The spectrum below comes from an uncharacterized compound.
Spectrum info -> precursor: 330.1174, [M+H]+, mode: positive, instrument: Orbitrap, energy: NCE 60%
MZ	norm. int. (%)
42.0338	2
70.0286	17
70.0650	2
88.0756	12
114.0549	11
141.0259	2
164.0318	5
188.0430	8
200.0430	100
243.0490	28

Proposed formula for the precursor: C13H15F3N5O2+
Determine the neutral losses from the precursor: C4H9NO (morpholine) to 243.0490
Top-ranked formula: C13H14F3N5O2
Structural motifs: urea, pyridine, morpholine, trifluoromethyl
Output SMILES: O=C(NCc1nnc2cc(C(F)(F)F)ccn12)N1CCOCC1
